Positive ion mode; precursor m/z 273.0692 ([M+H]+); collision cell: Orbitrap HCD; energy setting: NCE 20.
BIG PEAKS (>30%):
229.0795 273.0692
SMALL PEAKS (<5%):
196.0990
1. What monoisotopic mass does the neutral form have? 272.0619
2. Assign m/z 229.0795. C13H13N2S+
3. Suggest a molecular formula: C14H12N2O2S
4. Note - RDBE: 10
5. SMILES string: Cc1cc(C)c2c(-n3cccc3)c(C(=O)O)sc2n1
6. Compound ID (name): 4,6-dimethyl-3-(1H-pyrrol-1-yl)thieno[2,3-b]pyridine-2-carboxylic acid
